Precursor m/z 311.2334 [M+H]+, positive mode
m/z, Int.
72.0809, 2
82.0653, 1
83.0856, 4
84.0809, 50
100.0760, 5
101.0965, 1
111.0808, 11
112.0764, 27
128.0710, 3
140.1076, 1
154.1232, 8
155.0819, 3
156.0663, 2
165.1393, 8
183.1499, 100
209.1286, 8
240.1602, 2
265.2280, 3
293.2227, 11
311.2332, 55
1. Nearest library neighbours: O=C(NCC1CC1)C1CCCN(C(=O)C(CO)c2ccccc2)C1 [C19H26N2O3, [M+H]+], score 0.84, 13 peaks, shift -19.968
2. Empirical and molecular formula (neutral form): C17H30N2O3
3. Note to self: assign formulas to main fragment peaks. 293.2227 C17H29N2O2+, 209.1286 C11H17N2O2+, 183.1499 C10H19N2O+, 165.1393 C10H17N2+, 154.1232 C9H16NO+, 112.0764 C6H10NO+, 111.0808 C7H11O+, 84.0809 C5H10N+
4. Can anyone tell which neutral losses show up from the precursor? H2O (water) to 293.2227
5. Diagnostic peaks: 84.0809 = tetrahydropyridinium (piperidine type)
6. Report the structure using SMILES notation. CCC(C)(C)C(O)C(=O)N1CCCC(C(=O)NCC2CC2)C1
7. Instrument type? Bruker timsTOF Pro 2
8. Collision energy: stepped 20/40/60 eV
9. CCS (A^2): 177.5
